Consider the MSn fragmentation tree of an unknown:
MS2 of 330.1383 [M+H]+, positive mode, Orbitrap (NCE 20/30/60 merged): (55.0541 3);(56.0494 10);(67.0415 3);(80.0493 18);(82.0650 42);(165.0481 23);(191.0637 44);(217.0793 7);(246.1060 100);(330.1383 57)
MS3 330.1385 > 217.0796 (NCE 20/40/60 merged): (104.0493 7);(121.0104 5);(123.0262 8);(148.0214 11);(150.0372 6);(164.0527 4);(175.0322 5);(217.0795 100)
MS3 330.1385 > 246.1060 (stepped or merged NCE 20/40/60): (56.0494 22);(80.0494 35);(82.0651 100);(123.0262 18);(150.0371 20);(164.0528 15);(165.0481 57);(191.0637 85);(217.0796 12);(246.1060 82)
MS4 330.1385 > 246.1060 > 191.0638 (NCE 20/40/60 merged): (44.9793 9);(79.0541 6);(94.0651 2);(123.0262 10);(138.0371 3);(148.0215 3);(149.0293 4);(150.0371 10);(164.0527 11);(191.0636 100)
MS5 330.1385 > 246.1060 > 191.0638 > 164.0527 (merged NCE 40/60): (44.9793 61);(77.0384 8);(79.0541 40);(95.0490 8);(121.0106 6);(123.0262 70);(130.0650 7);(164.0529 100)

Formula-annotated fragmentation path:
C16H20N5OS+ -(C4H7N3O)-> C12H13N2S+
C16H20N5OS+ -(C3H4N2O)-> C13H16N3S+ -(C3H5N)-> C10H11N2S+ -(CHN)-> C9H10NS+
1. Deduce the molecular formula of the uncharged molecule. C16H19N5OS
2. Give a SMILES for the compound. Cc1nnc(CN2CCN(c3nc4c(C)cccc4s3)CC2)o1
